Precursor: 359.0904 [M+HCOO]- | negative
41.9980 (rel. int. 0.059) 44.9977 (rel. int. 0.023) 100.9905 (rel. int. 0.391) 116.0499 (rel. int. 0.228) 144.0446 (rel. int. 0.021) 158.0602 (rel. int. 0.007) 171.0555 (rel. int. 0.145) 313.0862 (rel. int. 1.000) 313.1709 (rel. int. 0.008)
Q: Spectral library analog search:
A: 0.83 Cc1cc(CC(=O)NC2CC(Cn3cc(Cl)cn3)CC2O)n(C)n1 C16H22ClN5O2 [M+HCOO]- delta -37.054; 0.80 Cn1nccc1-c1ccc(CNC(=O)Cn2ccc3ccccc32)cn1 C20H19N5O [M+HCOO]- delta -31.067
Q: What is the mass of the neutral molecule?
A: 314.0934
Q: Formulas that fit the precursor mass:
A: C13H21ClF2O2S (+1.0 ppm), C8H19ClN6O3S (-1.9 ppm), C16H15ClN4O (-4.0 ppm); 33 CHNOPSFCl formulas within 5 ppm
Q: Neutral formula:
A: C16H15ClN4O
Q: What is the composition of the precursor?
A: C17H16ClN4O3-
Q: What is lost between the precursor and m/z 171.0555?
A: C7H9ClN2O2
Q: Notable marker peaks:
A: 41.9980 = cyanate
Q: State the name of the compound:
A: 2-{3-[(4-chloro-1H-pyrazol-1-yl)methyl]azetidine-1-carbonyl}-1H-indole
Q: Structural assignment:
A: c1(C(=O)N2CC(Cn3cc(Cl)cn3)C2)cc2ccccc2[nH]1
Q: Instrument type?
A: Orbitrap ID-X
Q: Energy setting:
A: stepped or merged NCE 15/20/60
